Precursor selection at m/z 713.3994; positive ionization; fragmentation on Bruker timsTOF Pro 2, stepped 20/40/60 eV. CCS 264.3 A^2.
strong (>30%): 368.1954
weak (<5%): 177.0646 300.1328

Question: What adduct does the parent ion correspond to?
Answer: [2M+Na]+
Question: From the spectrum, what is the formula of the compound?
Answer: C19H27N3O3
Question: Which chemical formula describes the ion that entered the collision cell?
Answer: C38H54N6NaO6+
Question: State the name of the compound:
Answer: 1-{[2-(cyclopentyloxy)phenyl]methyl}-3-(4-methyl-2-oxopiperidin-3-yl)urea
Question: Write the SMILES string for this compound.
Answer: CC1CCNC(=O)C1NC(=O)NCc1ccccc1OC1CCCC1
